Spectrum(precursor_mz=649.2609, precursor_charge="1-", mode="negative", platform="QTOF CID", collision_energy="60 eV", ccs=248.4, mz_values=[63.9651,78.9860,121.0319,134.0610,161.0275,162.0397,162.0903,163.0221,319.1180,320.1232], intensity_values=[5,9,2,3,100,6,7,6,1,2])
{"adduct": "[2M-H]-", "formula": "C16H23NO4S", "fragments": "161.0275 C6H9O3S-; 78.9860 CH3O2S-", "groups": "amide, sulfone, phenol, benzene ring", "smiles": "N1(C(=O)CS(=O)(=O)CC(C)C)CCC(C)c2cccc(O)c21"}
